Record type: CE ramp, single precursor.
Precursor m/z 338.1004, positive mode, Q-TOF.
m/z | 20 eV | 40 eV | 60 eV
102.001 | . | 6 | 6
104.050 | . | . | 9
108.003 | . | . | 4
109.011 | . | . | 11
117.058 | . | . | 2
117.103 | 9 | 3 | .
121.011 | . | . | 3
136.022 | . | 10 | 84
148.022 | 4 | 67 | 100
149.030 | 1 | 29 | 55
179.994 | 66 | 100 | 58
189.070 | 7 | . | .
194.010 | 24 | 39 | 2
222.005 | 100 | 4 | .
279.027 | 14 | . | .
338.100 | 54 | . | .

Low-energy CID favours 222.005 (C10H8NOS2+), whereas high-energy CID favours 148.022 (C8H6NS+).
Question: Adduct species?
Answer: [M+H]+
Question: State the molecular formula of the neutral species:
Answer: C15H19N3O2S2
Question: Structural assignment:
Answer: CC(C)NC(=O)CNC(=O)CSCc1nc2ccccc2s1
